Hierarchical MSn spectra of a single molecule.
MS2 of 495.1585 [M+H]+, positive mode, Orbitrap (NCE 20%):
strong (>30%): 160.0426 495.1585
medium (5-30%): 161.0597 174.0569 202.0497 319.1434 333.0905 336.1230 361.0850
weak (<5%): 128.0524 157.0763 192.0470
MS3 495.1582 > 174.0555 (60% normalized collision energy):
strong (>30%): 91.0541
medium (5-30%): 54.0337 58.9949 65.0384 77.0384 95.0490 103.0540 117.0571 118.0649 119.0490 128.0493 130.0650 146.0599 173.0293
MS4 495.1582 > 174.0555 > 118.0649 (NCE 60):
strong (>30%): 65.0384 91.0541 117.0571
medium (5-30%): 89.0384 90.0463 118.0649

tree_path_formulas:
C26H27N2O6S+ -(C16H19NO4S)-> C10H8NO2+ -(C2O2)-> C8H8N+
FORMULA: C26H26N2O6S
NAME: Carindacillin
SMILES: C1(C)(C)SC2C(NC(=O)C(C(=O)Oc3ccc4c(c3)CCC4)c3ccccc3)C(=O)N2C1C(=O)O
